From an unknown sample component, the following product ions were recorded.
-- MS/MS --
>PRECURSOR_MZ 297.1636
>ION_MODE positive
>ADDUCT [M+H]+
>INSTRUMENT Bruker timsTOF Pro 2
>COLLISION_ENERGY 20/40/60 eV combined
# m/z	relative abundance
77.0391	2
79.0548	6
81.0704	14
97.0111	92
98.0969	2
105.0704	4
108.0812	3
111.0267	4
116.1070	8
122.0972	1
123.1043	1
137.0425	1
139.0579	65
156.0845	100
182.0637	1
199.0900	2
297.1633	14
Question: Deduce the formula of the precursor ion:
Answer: C15H25N2O2S+
Question: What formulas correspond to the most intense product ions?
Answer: 156.0845 C8H14NS+; 139.0579 C8H11S+; 116.1070 C6H14NO+; 97.0111 C5H5S+; 81.0704 C6H9+
Question: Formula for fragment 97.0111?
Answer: C5H5S+
Question: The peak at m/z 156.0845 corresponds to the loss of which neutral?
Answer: C7H11NO2
Question: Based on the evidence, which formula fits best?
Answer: C15H24N2O2S
Question: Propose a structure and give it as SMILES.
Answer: c1ccsc1CC(C)CNC(=O)NC1CCC(O)CC1
Question: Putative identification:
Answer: 1-(4-hydroxycyclohexyl)-3-[2-methyl-3-(thiophen-2-yl)propyl]urea
